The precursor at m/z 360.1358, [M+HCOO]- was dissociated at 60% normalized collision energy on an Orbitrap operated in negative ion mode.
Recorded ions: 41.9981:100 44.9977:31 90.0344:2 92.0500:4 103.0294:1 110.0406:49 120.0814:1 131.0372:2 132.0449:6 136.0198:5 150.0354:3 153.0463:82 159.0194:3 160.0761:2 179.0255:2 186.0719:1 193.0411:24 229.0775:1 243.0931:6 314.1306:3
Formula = C17H18FN3O2
Smiles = CCN(CC(=O)Nc1ccc(F)c(C(N)=O)c1)c1ccccc1
Name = 5-{2-[ethyl(phenyl)amino]acetamido}-2-fluorobenzamide
